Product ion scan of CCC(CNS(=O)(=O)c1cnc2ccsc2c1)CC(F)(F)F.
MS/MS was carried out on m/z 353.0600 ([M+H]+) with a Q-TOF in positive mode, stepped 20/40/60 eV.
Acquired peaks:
(134.0068, 6); (135.0147, 38); (136.0220, 22) C7H6NS+; (152.0173, 8); (154.0845, 5) C6H11F3N+; (199.9843, 8) C7H6NO2S2+; (214.9955, 20); (353.0618, 100) C13H16F3N2O2S2+
Ion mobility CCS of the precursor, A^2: 173.1
